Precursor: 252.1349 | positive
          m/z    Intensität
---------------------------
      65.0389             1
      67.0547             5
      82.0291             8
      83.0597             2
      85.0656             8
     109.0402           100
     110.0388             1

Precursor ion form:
[M+H]+
Q: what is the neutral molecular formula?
C12H17N3O3
Which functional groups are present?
ester, amide, methoxy, pyrazole
What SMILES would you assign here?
COC(=O)CC(NC(=O)c1cn[nH]c1C)C1CC1
Which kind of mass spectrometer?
Bruker timsTOF Pro 2
Energy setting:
60 eV
Collision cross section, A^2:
157.0
